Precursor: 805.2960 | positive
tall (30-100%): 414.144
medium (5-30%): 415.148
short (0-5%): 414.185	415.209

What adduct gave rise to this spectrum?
[2M+Na]+
Q: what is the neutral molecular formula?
C22H21N3O4
Which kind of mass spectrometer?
Bruker timsTOF Pro 2
Which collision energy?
20 eV
CCS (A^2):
281.3
